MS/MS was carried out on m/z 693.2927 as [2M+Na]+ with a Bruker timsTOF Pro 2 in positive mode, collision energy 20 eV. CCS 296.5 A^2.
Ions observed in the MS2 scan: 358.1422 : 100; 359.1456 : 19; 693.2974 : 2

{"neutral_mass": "335.1521", "formula": "C21H21NO3", "fragments": "358.1422 C21H21NNaO3+", "rdbe": "12"}
